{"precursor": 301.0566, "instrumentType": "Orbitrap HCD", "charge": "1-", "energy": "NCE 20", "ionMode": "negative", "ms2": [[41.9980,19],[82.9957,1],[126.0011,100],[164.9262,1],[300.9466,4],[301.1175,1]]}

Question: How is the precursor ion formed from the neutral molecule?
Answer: [M-H]-
Question: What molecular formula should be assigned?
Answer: C14H11FN4OS
Question: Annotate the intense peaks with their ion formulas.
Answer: 41.9980 CNO-
Question: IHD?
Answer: 11
Question: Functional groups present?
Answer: amide, benzene ring, thiophene, aryl fluoride
Question: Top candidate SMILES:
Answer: O=C(NCc1cn(-c2ccc(F)cc2)nn1)c1cccs1
